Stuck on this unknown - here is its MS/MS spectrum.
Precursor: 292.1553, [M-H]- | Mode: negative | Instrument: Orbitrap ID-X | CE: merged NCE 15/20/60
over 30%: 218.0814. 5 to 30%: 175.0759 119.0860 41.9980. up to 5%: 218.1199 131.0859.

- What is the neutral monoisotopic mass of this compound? 293.1627
- Identify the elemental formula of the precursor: C16H22NO4-
- State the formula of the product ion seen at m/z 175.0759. C11H11O2-
- Are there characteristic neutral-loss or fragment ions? 41.9980 = cyanate
- Assigned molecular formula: C16H23NO4
- Notes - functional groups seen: carboxylic acid; carbamate; benzene ring
- Deduced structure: Cc1cc(C)cc(CC(NC(=O)OC(C)(C)C)C(=O)O)c1
- Any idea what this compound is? Boc-Phe(3,5-Me)-OH
